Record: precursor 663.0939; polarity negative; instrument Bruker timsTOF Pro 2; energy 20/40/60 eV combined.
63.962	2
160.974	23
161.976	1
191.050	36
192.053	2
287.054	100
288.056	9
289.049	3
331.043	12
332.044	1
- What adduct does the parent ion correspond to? [2M-H]-
- Which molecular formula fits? C12H16N2O5S2
- What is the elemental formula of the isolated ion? C24H31N4O10S4-
- Assigned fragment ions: 331.043 C12H15N2O5S2-, 160.974 C5H5O2S2-
- Which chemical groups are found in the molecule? carboxylic acid, amide, sulfonamide, pyrrolidine, thiophene
- Assigned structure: O=C(O)Cc1ccc(S(=O)(=O)NCC(=O)N2CCCC2)s1
